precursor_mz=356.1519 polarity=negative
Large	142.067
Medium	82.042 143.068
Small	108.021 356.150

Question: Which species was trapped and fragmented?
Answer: [M-H]-
Question: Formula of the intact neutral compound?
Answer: C21H19N5O
Question: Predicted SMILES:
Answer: c1ccc2cccc(NC(=O)Nc3ccn(CCc4ccncc4)n3)c2c1
Question: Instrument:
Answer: Bruker timsTOF Pro 2
Question: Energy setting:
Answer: 20 eV
Question: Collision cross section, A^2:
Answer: 198.1
